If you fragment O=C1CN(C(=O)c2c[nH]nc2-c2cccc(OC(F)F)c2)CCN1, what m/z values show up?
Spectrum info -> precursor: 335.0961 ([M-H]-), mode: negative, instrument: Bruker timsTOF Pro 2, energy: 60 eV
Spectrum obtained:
>30%: 114.049,141.046 [C9H5N2-],160.033,167.025 [C10H3N2O-],180.038,215.025 | 5-30%: 112.032,118.030,132.039,140.027,142.055,159.024,159.057 [C9H7N2O-],161.051 [C9H6FN2-],169.040 [C10H5N2O-],182.047 [C11H6N2O-],188.040,189.049,196.050 [C11H6N3O-],267.084
